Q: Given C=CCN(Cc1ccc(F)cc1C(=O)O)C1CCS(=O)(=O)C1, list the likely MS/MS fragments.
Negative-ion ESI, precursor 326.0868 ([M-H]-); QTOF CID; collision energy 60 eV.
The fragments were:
MZ:117.0004 y:31, MZ:109.0447 y:9 annotation:C7H6F-, MZ:98.9898 y:6, MZ:95.0294 y:100 annotation:C6H4F-, MZ:90.9854 y:76 annotation:C2H3O2S-, MZ:88.9716 y:9 annotation:C2HO2S-, MZ:69.0333 y:16, MZ:63.9615 y:34 annotation:O2S-.
